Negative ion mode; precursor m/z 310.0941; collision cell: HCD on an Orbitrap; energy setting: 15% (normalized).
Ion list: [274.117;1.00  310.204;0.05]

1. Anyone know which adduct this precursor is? [M+Cl]-
2. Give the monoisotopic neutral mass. 275.1245
3. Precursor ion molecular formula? C12H16ClF3N3O-
4. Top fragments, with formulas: 274.117 C12H15F3N3O-
5. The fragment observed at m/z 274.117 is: C12H15F3N3O-
6. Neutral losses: ClH (hydrogen chloride) to 274.117
7. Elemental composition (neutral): C12H16F3N3O
8. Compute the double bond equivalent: 5
9. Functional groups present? amide, pyrazole, trifluoromethyl
10. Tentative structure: CC(C)C1CC(NC(=O)c2[nH]ncc2C(F)(F)F)C1
